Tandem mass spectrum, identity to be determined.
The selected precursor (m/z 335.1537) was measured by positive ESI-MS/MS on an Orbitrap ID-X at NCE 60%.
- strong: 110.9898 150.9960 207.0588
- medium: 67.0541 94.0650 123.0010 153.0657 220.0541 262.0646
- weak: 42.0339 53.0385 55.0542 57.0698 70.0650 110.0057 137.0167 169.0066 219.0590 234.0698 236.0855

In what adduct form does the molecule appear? [M+H]+
Suggest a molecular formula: C16H22N4O2S
Molecular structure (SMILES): C1CCC(c2nnc(-c3ccsc3)o2)CN1C(=O)NC(C)(C)C
